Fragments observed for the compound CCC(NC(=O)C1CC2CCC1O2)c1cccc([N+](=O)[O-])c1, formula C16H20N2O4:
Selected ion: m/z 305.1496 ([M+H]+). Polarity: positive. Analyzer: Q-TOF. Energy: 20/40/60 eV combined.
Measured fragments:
77.0391   12 (C6H5+) | 79.0547   34 (C6H7+) | 81.0340   22 (C5H5O+) | 81.0703   16 (C6H9+) | 89.0390   12 (C7H5+) | 90.0468   42 (C7H6+) | 97.0651   22 (C6H9O+) | 115.0548   4 (C9H7+) | 117.0703   8 (C9H9+) | 124.0762   8 (C7H10NO+) | 125.0603   37 (C7H9O2+) | 136.0400   100 (C7H6NO2+) | 142.0866   28 (C7H12NO2+) | 164.0710   22 (C9H10NO2+) | 287.1399   6 (C16H19N2O3+) | 305.1499   30 (C16H21N2O4+).
